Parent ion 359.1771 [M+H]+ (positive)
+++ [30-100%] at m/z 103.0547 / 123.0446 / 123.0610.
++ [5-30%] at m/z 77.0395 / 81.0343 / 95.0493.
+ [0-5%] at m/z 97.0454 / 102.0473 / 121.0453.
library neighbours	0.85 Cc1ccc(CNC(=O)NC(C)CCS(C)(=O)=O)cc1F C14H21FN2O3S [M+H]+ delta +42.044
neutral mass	358.1693
formula	C20H23FN2O3
fragments	123.0610 C8H8F+; 123.0446 C7H7O2+; 103.0547 C8H7+
groups	amide; benzene ring; piperazine; furan; aryl fluoride
smiles	Cc1cc(C(=O)N2CCN(C(=O)C(C)c3ccccc3F)CC2)c(C)o1
name	1-[4-(2,5-dimethylfuran-3-carbonyl)piperazin-1-yl]-2-(2-fluorophenyl)propan-1-one
instrument	Bruker timsTOF Pro 2
collision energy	60 eV
ccs	186.1
